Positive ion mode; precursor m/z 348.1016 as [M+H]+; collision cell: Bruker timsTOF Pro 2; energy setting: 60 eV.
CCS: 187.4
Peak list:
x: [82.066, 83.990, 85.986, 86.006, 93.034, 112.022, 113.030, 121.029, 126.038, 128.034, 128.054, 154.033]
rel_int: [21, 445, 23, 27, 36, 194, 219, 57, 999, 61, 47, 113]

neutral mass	347.0940
formula	C16H17N3O4S
smiles	O=C(Nc1ccc(C(=O)NCC(=O)O)cc1)c1cnc(C(C)C)s1
